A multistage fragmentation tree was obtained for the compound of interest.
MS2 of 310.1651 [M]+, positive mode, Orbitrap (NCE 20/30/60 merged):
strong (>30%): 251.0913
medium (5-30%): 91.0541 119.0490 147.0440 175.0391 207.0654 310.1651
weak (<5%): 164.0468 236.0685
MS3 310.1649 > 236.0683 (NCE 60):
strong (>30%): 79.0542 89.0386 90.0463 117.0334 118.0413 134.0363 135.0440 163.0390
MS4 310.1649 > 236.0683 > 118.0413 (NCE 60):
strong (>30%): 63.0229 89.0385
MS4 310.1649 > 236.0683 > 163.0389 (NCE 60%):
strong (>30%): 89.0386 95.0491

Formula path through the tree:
C16H24NO5+ -(C4H12N)-> C12H12O5+ -(C4H6O4)-> C8H6O+
C16H24NO5+ -(C4H12N)-> C12H12O5+ -(C3H5O2)-> C9H7O3+
Q: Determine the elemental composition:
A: C16H24NO5+
Q: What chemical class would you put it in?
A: Cinnamic acids and derivatives / Hydroxycinnamic acids and derivatives
Q: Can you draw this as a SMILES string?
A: COc1cc(C=CC(=O)OCC[N+](C)(C)C)cc(OC)c1O
Q: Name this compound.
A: sinapine iodide
